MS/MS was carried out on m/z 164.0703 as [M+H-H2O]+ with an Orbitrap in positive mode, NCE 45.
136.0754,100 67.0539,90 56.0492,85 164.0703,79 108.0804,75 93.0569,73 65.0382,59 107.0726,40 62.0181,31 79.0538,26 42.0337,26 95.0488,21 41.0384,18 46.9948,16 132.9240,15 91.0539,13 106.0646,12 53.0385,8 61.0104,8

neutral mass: 181.0739
formula: C9H11NO3
fragments: 136.0754 C8H10NO+; 108.0804 C7H10N+; 67.0539 C5H7+
smiles: CC1CCc2onc(C(=O)O)c2C1
